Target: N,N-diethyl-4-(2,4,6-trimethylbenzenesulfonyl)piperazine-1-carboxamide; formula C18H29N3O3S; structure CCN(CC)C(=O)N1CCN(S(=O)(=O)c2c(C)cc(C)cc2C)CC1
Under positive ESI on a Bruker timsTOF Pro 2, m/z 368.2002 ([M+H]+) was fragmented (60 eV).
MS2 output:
peak_mz  RA
72.0446  1000
74.0966  74
91.0544  262
100.0761  333
103.0543  57
117.0704  67
117.1032  67
119.0859  406
CCS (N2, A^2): 183.5
